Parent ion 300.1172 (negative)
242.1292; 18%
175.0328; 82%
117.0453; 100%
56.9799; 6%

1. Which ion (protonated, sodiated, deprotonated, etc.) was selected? [M-H]-
2. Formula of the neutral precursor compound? C16H19N3OS
3. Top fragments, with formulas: 175.0328 C9H7N2S-
4. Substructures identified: amide; secondary amine; benzene ring; pyrrolidine; thiazole
5. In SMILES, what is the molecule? O=C(CCC1CCNC1)Nc1ccc(-c2nccs2)cc1
6. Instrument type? Orbitrap ID-X
7. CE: 60% (normalized)
